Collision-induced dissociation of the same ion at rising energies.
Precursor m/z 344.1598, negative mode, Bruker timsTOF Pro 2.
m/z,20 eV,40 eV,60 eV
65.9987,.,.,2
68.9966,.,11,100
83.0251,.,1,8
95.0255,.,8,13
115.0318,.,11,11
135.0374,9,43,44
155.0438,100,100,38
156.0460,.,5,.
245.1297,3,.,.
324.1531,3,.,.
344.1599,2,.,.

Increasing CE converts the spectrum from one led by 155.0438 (C4H6F3N2O-) to one led by 68.9966 (CF3-).
What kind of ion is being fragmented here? [M-H]-
Fragment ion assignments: 155.0438 C4H6F3N2O-, 135.0374 C4H5F2N2O-, 115.0318 C4H4FN2O-, 95.0255 C4H3N2O-, 68.9966 CF3-
MolecularFormula: C16H22F3N3O2
Assigned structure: Cc1cccc(C(C)(C)CNC(=O)NCC(=O)NCC(F)(F)F)c1
